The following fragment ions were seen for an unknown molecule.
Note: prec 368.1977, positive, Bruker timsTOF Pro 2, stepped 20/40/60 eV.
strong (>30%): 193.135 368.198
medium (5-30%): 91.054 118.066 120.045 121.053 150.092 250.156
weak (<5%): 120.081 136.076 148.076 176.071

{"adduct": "[M+H]+", "formula": "C21H25N3O3", "smiles": "COc1ccccc1N1CCN(C(=O)CNC(=O)Cc2ccccc2)CC1"}
